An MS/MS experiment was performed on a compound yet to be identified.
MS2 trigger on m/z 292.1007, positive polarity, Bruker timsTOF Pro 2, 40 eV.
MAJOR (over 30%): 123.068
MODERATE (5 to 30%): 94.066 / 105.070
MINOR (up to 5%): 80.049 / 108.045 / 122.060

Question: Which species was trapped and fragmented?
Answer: [M+H]+
Question: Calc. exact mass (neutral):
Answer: 291.0929
Question: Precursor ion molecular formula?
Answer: C15H18NO3S+
Question: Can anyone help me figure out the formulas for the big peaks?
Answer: 123.068 C7H9NO+, 105.070 C8H9+, 94.066 C6H8N+
Question: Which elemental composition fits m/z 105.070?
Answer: C8H9+
Question: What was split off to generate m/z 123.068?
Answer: C8H9O2S
Question: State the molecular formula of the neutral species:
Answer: C15H17NO3S
Question: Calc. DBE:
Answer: 8
Question: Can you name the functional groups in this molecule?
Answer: benzene ring, pyridine
Question: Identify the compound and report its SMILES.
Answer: C(c1cccc(C)c1)S(=O)(=O)Cc1ccn(C)c(=O)c1
